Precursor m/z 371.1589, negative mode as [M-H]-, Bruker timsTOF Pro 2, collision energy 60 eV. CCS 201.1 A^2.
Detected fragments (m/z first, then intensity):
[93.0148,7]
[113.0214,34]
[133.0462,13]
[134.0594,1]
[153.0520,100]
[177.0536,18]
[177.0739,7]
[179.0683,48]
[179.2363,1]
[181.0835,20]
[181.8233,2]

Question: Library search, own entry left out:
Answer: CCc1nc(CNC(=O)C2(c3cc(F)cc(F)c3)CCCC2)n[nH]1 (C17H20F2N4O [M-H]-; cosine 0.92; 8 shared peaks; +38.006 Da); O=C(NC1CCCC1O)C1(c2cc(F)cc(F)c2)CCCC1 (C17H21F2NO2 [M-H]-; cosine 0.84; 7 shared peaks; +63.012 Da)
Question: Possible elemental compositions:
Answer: C19H27F2O3P (-1.1 ppm), C21H22F2N2O2 (+3.3 ppm), C23H29ClS (-4.5 ppm), C14H27F2N2O5P (+9.7 ppm); 80 CHNOPSFCl formulas within 10 ppm
Question: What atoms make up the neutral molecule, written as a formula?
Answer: C21H22F2N2O2
Question: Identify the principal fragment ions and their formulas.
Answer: 179.0683 C11H9F2-, 153.0520 C9H7F2-, 113.0214 C6H3F2-
Question: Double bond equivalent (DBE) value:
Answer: 11
Question: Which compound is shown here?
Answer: 1-(3,5-difluorophenyl)-N-[(4-acetamidophenyl)methyl]cyclopentane-1-carboxamide
Question: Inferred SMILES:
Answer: CC(=O)Nc1ccc(CNC(=O)C2(c3cc(F)cc(F)c3)CCCC2)cc1
